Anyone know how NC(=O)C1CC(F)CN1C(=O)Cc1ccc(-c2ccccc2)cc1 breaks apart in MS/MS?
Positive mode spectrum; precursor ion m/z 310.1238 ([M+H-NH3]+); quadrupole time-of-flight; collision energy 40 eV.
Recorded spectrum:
68.050,11; 88.056,100; 152.064,2; 165.072,3;
167.086,83
